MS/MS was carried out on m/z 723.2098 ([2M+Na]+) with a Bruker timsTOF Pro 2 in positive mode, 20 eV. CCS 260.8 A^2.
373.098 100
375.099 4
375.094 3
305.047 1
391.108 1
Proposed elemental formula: C17H19FN2O3S.
